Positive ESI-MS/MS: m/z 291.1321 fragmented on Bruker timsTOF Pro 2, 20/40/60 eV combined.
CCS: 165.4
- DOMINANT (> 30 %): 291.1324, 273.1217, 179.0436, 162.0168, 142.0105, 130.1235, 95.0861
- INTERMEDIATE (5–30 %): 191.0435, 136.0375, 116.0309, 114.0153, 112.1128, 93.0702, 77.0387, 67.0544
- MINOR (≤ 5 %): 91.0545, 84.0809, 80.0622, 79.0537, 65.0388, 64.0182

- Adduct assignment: [M+H]+
- Which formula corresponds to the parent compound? C13H17F3N2O2
- Assigned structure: O=C(NCC1(CCO)CCC1)c1ccc(C(F)(F)F)[nH]1
- Identify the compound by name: N-{[1-(2-hydroxyethyl)cyclobutyl]methyl}-5-(trifluoromethyl)-1H-pyrrole-2-carboxamide
